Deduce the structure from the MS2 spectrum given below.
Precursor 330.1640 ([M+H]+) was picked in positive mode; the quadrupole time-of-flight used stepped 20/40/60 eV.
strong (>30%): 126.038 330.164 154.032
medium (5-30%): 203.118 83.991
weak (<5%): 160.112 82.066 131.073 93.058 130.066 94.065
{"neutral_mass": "329.1562", "precursor_ion": "C18H24N3OS+", "fragments": "203.118 C12H15N2O+, 160.112 C11H14N+, 154.032 C7H8NOS+, 126.038 C6H8NS+, 83.991 C3H2NS+", "formula": "C18H23N3OS", "rdbe": "9", "groups": "amide; pyridine; piperidine; thiazole", "smiles": "CCCc1ncc(C(=O)N2CCC(Cc3ccccn3)CC2)s1", "name": "2-{[1-(2-propyl-1,3-thiazole-5-carbonyl)piperidin-4-yl]methyl}pyridine"}
